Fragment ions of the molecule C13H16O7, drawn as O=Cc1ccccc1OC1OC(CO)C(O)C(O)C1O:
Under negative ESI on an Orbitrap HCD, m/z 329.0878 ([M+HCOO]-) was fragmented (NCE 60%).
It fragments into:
(44.9976, 100) (93.0339, 37) (121.0287, 51)
